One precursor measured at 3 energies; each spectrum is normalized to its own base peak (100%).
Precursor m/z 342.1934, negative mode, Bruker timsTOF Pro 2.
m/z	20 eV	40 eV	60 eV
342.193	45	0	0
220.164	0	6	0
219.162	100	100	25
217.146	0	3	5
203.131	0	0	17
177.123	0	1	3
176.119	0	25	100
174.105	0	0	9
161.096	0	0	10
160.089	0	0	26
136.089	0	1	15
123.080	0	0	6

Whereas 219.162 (C12H19N4-) is the most intense fragment under gentle conditions, 176.119 (C10H14N3-) prevails under harsh ones.
Adduct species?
[M-H]-
Which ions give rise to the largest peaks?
219.162 C12H19N4-, 203.131 C11H15N4-, 176.119 C10H14N3-, 160.089 C9H10N3-, 136.089 C7H10N3-
Chemical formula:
C18H25N5O2
Suggested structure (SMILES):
Cc1cc(CC(=O)N2CC(c3nc(C(C)C)n[nH]3)C(C3CC3)C2)no1
